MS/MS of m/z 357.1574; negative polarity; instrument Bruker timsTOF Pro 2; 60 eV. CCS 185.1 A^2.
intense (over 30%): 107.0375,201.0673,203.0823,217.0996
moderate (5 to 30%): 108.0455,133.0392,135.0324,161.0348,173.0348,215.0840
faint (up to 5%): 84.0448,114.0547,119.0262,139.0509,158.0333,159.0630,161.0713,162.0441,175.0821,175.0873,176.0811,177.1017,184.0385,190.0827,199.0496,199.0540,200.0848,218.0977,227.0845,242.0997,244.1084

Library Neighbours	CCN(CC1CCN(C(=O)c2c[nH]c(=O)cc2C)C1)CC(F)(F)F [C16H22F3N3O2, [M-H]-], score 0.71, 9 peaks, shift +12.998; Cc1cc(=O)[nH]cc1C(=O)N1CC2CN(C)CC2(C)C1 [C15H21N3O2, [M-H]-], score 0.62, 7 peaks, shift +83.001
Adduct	[M-H]-
Formula	C18H22N4O4
Smiles	Cc1nc(O)ccc1C(=O)N1CCCCC1c1nnc(C2CCCO2)o1
